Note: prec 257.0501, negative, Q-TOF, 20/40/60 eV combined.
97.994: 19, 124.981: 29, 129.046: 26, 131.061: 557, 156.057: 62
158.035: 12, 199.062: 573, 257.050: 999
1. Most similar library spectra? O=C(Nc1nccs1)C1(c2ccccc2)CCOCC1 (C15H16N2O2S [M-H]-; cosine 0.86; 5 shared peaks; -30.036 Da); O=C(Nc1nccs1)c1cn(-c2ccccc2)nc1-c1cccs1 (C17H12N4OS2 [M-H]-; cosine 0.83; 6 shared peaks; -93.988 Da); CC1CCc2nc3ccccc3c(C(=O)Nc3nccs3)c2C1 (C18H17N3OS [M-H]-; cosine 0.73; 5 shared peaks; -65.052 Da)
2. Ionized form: [M-H]-
3. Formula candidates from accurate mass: C12H10N4OS (-0.6 ppm), C9H11FN4O2S (-5.0 ppm), C7H5F3N8 (-6.0 ppm), C13H11N2O2P (+6.1 ppm), C8H12F2O7 (+8.8 ppm); 31 CHNOPSFCl formulas within 10 ppm
4. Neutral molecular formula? C12H10N4OS
5. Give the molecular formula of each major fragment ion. 156.057 C9H6N3-, 131.061 C8H7N2-
6. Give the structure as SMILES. Cc1nc2ccccn2c1C(=O)Nc1nccs1
